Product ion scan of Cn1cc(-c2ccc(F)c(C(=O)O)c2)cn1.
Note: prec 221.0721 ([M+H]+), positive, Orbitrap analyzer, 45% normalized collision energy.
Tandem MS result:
42.0337|582
103.0539|359
109.0445|1000 C7H6F+
116.0491|249
130.0648|448
135.0475|926
136.0554|324
148.0554|509
150.0710|316
176.0504|246
177.0821|322 C10H10FN2+
221.0719|537 C11H10FN2O2+
